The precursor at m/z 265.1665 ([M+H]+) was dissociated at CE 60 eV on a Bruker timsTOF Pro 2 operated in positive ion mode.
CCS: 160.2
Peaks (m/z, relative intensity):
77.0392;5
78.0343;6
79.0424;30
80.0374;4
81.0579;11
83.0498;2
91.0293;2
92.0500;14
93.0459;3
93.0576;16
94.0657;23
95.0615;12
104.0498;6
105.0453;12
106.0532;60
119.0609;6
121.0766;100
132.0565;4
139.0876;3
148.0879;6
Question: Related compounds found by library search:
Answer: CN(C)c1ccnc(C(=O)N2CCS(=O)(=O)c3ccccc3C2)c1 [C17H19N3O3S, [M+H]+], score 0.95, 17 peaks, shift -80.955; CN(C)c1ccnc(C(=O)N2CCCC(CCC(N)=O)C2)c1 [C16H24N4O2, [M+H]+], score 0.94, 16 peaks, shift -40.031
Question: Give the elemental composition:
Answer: C13H20N4O2
Question: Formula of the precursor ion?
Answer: C13H21N4O2+
Question: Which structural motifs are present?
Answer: amide; pyridine
Question: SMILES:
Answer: C(C(N)=O)C(C)(C)NC(=O)c1cc(N(C)C)ccn1
Question: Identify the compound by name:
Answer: 3-{[4-(dimethylamino)pyridin-2-yl]formamido}-3-methylbutanamide
